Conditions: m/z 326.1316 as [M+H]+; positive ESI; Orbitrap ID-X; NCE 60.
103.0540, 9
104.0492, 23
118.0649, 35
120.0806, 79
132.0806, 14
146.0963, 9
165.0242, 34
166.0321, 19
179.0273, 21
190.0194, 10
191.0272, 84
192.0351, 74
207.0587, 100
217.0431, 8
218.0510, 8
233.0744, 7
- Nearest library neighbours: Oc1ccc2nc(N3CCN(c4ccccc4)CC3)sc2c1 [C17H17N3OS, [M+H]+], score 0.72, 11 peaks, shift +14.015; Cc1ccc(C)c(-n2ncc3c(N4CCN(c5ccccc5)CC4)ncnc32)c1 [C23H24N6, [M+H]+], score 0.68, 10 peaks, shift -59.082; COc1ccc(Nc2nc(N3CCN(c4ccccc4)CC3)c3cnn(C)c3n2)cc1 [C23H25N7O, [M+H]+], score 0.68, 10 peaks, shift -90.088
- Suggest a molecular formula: C18H19N3OS
- Identify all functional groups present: methoxy, aniline nitrogen, benzene ring, piperazine, thiazole
- Write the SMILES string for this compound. COc1cccc2sc(N3CCN(c4ccccc4)CC3)nc12
